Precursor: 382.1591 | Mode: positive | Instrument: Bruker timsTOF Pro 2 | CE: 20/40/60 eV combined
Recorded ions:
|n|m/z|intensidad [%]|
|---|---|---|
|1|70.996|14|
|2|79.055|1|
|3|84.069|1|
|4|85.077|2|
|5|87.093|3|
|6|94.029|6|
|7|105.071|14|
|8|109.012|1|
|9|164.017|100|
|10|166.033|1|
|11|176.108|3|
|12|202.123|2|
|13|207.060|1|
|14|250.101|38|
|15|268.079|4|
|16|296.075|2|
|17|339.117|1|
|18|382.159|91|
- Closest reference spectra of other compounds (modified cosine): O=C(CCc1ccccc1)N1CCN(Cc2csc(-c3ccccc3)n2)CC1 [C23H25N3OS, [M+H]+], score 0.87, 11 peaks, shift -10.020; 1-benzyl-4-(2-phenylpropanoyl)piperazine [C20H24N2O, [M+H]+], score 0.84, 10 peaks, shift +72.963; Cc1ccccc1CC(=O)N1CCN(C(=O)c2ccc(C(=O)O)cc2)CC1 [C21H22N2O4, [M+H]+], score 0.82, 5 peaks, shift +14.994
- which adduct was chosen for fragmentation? [M+H]+
- Possible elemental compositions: C21H23N3O2S (+1.9 ppm), C16H23F4N3OS (+5.3 ppm), C17H19N9S (+8.9 ppm); 92 CHNOPSFCl formulas within 10 ppm
- Which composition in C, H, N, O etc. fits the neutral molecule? C21H23N3O2S
- Precursor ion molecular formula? C21H24N3O2S+
- Functional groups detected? amide, tertiary amine, benzene ring, piperazine, furan, thiazole
- Substance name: 1-(4-{[2-(furan-3-yl)-1,3-thiazol-4-yl]methyl}piperazin-1-yl)-2-(2-methylphenyl)ethan-1-one
- Canonical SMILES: Cc1ccccc1CC(=O)N1CCN(Cc2csc(-c3ccoc3)n2)CC1
